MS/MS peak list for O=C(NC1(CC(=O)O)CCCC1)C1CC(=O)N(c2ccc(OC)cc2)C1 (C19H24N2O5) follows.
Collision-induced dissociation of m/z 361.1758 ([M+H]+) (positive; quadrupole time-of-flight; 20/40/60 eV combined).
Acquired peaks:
- STRONG (> 30 %): 136.0766 [C8H10NO+] 361.1765 [C19H25N2O5+]
- MEDIUM (5–30 %): 235.1084 [C12H15N2O3+] 109.0656 [C7H9O+] 217.0979 [C12H13N2O2+] 121.0529 [C7H7NO+] 108.0578 [C7H8O+] 81.0702 [C6H9+]
- WEAK (≤ 5 %): 226.1078 [C11H16NO4+] 190.0865 [C11H12NO2+] 100.0402 [C4H6NO2+] 301.1548 [C17H21N2O3+] 343.1649 [C19H23N2O4+] 84.0810 [C5H10N+] 149.0476 [C8H7NO2+] 79.0546 [C6H7+]
CCS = 189.2
